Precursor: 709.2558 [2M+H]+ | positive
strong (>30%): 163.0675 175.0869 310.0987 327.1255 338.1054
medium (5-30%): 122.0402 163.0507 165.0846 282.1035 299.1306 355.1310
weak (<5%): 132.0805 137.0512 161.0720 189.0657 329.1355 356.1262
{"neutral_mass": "354.1241", "formula": "C17H15FN6O2", "fragments": "355.1310 C17H16FN6O2+, 175.0869 C10H11N2O+, 163.0507 C8H7N2O2+", "groups": "amide; benzene ring; aryl fluoride", "smiles": "c1cc(F)ccc1-c1nnn(C(C)C(=O)Nc2ccc(C(N)=O)cc2)n1", "instrument": "Bruker timsTOF Pro 2", "collision_energy": "40 eV", "ccs": "252.4"}
